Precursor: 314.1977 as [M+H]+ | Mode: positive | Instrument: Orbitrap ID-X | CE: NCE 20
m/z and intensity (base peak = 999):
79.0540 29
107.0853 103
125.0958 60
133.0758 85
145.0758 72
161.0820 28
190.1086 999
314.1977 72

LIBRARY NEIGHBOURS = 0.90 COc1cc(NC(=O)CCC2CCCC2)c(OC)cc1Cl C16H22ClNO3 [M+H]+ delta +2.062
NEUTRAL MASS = 313.1903
CANDIDATE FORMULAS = C17H23N5O (+0.5 ppm), C9H27N7O3S (+2.6 ppm), C14H24FN5O2 (-3.1 ppm), C12H23F4N5 (+4.7 ppm), C16H27NO5 (+4.8 ppm); 9 CHNOPSFCl formulas within 5 ppm
FORMULA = C17H23N5O
FRAGMENTS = 190.1086 C9H12N5+, 125.0958 C8H13O+, 107.0853 C8H11+
SMILES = Cc1ccc(-n2nnnc2CNC(=O)CCC2CCCC2)cc1
